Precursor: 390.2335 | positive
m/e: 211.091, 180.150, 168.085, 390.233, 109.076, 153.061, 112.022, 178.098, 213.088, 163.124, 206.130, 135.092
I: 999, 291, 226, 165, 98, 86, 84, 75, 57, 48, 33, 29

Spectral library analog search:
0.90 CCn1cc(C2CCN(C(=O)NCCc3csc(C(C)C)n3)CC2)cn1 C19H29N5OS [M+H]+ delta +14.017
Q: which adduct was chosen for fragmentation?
[M+H]+
Empirical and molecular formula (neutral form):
C20H31N5OS
Proposed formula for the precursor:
C20H32N5OS+
Report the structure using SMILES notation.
N1(C(=O)NCCc2csc(C(C)(C)C)n2)CCC(c2cnn(CC)c2)CC1
MS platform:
Bruker timsTOF Pro 2
Collision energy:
stepped 20/40/60 eV
Collision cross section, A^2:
204.6
